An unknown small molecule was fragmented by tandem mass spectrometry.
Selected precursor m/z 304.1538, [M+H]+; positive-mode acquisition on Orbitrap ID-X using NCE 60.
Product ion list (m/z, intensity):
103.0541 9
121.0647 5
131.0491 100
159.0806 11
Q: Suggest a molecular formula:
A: C17H21NO4
Q: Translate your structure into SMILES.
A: O=C(NC1(C(=O)O)CCOCC1)c1ccc(C2CCC2)cc1
